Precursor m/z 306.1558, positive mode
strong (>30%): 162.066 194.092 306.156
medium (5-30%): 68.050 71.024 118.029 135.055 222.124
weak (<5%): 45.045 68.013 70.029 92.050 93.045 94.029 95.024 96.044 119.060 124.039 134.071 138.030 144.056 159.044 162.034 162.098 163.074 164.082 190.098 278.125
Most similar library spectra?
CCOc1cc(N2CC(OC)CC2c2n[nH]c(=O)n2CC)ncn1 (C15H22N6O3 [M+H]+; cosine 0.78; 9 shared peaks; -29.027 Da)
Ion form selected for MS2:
[M+H]+
Formula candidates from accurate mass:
C14H27NO2S2 (+0.7 ppm), C14H19N5O3 (-0.9 ppm), C10H23F3N3O2P (+1.7 ppm), C9H20ClN9O (+1.9 ppm), C9H22F3N5OS (-3.9 ppm); 11 CHNOPSFCl formulas within 5 ppm
Formula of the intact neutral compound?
C14H19N5O3
Fragment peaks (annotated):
222.124 C11H16N3O2+, 194.092 C9H12N3O2+, 162.066 C8H8N3O+, 118.029 C7H4NO+, 71.024 C2H3N2O+
Structure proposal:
n1cnc(N2CC(OC)CC2c2nnc(C)o2)cc1OCC
Instrument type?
Orbitrap ID-X
Energy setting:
merged NCE 20/30/45/60
